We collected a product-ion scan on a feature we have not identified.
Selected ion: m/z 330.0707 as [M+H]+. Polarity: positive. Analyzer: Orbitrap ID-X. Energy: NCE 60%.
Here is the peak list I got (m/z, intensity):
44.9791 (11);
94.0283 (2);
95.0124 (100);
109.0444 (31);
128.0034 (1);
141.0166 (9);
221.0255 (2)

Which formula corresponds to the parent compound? C16H12FN3O2S. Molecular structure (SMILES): O=C(Nc1ccc(SCc2ccccc2F)nn1)c1ccco1.
